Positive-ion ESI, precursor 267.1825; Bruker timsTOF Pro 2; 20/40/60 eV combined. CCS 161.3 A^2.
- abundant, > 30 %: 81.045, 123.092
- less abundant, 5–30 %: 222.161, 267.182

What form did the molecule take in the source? [M+H]+. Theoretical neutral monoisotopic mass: 266.1743. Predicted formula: C13H22N4O2. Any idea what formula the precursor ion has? C13H23N4O2+. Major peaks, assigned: 222.161 C12H20N3O+, 123.092 C7H11N2+, 81.045 C4H5N2+. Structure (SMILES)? CC1OCCN(Cc2ccn(C(C)C)n2)C1C(N)=O.
